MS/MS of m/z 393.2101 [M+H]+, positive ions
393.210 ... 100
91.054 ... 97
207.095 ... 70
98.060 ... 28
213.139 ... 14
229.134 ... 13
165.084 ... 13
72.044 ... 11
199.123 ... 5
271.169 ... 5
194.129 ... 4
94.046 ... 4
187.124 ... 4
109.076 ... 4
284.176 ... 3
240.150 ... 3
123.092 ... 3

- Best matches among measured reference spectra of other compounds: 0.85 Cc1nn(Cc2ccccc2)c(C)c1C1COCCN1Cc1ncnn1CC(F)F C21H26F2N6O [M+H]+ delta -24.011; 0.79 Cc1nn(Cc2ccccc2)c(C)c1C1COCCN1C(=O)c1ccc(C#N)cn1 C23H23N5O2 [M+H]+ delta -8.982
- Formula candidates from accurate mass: C12H28ClF3N8O (+0.4 ppm), C20H26F2N4O2 (+1.1 ppm), C14H28N6O7 (+2.2 ppm), C19H28N4O5 (-8.0 ppm); 73 CHNOPSFCl formulas within 10 ppm
- Write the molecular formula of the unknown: C20H26F2N4O2
- What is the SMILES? Cc1nn(Cc2ccccc2)c(C)c1C1COCCN1CC(=O)NCC(F)F
- Instrument: Bruker timsTOF Pro 2
- Energy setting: 20/40/60 eV combined
- Collision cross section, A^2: 188.1
